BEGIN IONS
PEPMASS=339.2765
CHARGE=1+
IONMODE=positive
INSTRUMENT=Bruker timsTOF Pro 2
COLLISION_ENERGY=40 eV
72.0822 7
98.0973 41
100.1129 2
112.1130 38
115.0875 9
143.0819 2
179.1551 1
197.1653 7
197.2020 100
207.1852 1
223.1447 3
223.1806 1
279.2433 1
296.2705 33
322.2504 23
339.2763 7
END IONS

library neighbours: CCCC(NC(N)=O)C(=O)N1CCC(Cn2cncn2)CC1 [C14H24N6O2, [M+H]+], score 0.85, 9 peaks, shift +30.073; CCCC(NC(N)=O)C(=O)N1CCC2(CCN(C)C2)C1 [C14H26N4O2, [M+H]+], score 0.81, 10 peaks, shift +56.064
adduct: [M+H]+
formula: C18H34N4O2
fragments: 197.2020 C12H25N2+, 112.1130 C7H14N+, 98.0973 C6H12N+
smiles: CCCC(NC(N)=O)C(=O)N1CCCC(CN2CCC(C)CC2)C1
